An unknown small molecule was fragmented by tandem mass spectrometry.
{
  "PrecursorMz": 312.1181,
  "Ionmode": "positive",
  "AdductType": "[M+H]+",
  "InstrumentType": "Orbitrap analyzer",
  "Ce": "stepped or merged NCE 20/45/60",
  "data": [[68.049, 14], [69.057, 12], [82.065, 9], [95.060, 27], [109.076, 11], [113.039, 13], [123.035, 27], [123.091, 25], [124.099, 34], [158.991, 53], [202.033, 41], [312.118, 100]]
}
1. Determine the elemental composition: C14H18FN3O2S
2. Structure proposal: CCn1cc(CN(C)S(=O)(=O)c2ccc(F)cc2)c(C)n1
